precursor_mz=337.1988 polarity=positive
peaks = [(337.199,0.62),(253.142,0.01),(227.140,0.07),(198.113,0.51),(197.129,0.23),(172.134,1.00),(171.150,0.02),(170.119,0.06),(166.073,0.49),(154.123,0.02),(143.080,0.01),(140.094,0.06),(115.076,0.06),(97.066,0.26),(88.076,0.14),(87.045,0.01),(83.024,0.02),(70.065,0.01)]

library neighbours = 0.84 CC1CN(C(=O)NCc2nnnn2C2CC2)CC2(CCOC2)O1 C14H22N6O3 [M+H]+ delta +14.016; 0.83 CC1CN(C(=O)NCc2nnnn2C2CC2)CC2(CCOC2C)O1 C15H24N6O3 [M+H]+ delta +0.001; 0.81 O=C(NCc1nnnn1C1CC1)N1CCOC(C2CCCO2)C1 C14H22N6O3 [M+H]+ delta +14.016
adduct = [M+H]+
formula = C15H24N6O3
groups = urea; morpholine
smiles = CC1CN(C(=O)NCc2nnnn2C2CC2)CC2(CCCOC2)O1
instrument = Bruker timsTOF Pro 2
collision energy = 20 eV
ccs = 176.7
